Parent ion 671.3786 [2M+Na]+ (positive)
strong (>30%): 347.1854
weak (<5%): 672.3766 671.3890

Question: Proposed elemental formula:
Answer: C19H24N4O
Question: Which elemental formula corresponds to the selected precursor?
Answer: C38H48N8NaO2+
Question: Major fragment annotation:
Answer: 347.1854 C19H24N4NaO+
Question: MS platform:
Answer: Bruker timsTOF Pro 2
Question: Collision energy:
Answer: 20 eV
Question: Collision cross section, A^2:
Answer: 261.3
